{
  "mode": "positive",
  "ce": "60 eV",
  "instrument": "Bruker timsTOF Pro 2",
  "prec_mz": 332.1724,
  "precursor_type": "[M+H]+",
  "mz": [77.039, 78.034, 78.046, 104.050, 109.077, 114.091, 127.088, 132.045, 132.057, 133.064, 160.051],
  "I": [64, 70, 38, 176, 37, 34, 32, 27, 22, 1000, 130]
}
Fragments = 160.051 C8H6N3O+; 104.050 C7H6N+; 78.046 C6H6+; 78.034 C5H4N+; 77.039 C6H5+
Diagnostic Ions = 77.039 = phenyl
Formula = C16H21N5O3
Groups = amide, methoxy, benzene ring, pyrrolidine
Smiles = CNC(=O)C1(COC)CCCN1C(=O)c1ccc2nnn(C)c2c1
